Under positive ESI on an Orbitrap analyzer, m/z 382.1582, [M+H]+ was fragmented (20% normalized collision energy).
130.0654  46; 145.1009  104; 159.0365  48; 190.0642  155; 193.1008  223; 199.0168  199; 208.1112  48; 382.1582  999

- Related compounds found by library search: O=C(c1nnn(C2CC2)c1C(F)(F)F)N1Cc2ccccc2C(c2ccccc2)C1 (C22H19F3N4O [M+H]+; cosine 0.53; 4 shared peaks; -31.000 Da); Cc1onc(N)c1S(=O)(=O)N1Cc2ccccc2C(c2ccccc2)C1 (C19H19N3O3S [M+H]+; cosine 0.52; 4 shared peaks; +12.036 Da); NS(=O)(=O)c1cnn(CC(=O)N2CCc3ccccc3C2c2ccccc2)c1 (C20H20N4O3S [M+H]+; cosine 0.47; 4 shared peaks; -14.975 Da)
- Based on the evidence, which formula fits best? C21H23N3O2S
- Formula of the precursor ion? C21H24N3O2S+
- Which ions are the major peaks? 190.0642 C6H12N3O2S+; 130.0654 C9H8N+
- From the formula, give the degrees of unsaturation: 12
- Which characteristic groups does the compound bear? sulfonamide; benzene ring; imidazole
- Structure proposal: c1c(S(=O)(=O)N2Cc3ccccc3C(c3ccccc3)C2)ncn1C(C)C
